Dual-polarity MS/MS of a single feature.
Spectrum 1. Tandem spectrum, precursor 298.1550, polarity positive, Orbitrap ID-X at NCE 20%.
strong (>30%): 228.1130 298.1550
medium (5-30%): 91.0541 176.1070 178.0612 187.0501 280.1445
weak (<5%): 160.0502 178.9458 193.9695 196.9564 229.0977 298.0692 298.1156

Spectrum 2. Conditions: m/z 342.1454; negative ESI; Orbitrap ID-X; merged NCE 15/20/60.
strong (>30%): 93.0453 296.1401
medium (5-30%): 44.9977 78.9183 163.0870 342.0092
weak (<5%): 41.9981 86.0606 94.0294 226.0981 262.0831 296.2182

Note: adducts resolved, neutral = 297.1477 from 298.1550 as [M+H]+, 297.1472 from 342.1454 as [M+HCOO]-.
Formula	C17H19N3O2
Fragments	from the [M+H]+ precursor, 280.1445 C17H18N3O+, 228.1130 C13H14N3O+, 187.0501 C10H7N2O2+, 178.0612 C8H8N3O2+, 91.0541 C7H7+
Smiles	CC(C)C(=O)Nc1cc(C(=O)NCc2ccccc2)ccn1
